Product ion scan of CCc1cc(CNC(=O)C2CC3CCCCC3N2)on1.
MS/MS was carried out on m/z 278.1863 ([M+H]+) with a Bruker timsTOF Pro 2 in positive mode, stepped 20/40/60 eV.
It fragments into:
(79.0543 0.11) C6H7+, (81.0701 0.25) C6H9+, (82.0654 0.04) C5H8N+, (107.0861 0.04) C8H11+, (110.0606 0.02) C6H8NO+
(124.1129 1.00) C8H14N+, (278.1867 0.43) C15H24N3O2+
CCS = 170.5
